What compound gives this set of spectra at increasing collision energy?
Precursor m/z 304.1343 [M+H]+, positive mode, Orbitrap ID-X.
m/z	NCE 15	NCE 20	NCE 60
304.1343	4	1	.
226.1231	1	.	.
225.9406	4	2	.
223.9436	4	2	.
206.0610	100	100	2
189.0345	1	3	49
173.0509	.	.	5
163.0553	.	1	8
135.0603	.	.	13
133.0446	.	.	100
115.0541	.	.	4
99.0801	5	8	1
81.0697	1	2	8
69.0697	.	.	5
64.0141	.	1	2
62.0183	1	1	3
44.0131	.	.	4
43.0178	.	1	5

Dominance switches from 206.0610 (C11H9FNO2+) to 133.0446 (C9H6F+) across the collision energy range.
fragments	206.0610 C11H9FNO2+; 189.0345 C11H6FO2+; 135.0603 C9H8F+; 133.0446 C9H6F+
formula	C17H18FNO3
smiles	CC1(NC(=O)c2ccc(-c3ccc(F)cc3)o2)CCOCC1
